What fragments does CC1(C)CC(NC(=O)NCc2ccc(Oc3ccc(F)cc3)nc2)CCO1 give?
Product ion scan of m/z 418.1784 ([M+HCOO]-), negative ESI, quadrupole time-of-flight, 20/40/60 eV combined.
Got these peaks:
372.174 = 100% = C20H23FN3O3-, 188.052 = 38% = C11H7FNO-,
111.025 = 29% = C6H4FO-, 418.177 = 18%,
217.078 = 9% = C12H10FN2O-, 243.057 = 7%
Ion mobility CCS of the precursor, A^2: 211.4
